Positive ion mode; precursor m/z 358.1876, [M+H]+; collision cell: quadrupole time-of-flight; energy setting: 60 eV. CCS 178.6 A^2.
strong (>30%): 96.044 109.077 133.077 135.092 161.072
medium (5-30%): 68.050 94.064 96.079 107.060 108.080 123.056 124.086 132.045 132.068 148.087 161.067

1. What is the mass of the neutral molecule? 357.1801
2. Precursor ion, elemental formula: C18H24N5O3+
3. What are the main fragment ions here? 135.092 C8H11N2+, 133.077 C8H9N2+, 96.044 C5H6NO+
4. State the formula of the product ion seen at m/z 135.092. C8H11N2+
5. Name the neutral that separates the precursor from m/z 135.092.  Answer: C10H13N3O3
6. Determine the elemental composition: C18H23N5O3
7. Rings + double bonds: 10
8. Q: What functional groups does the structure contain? amide, lactam, pyrazole
9. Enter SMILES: Cc1ncc(CNC(=O)C2CC(=O)N(C3CC3)C2c2cnn(C)c2C)o1
